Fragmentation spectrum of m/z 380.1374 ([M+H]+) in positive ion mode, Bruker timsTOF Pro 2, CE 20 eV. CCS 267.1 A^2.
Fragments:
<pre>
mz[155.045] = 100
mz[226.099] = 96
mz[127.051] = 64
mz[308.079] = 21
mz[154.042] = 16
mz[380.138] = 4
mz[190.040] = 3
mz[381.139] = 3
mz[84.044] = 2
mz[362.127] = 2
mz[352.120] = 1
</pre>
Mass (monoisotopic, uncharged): 379.1299. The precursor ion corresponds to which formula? C18H23ClN3O4+. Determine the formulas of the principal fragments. 308.079 C14H15ClN3O3+, 226.099 C12H17ClNO+, 155.045 C6H7N2O3+, 154.042 C8H9ClN+, 127.051 C5H7N2O2+. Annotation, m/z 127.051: C5H7N2O2+. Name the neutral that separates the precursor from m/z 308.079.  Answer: C4H8O. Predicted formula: C18H22ClN3O4. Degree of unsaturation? 9. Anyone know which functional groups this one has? amide, imide, urea, benzene ring, morpholine, aryl chloride. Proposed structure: CC1(C)COC(c2cccc(Cl)c2)CN1C(=O)CN1CCC(=O)NC1=O.
